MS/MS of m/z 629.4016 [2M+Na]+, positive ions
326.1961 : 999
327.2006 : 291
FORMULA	C16H25N5O
FRAGMENTS	326.1961 C16H25N5NaO+
INSTRUMENT	Bruker timsTOF Pro 2
COLLISION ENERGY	20 eV
CCS	246.6
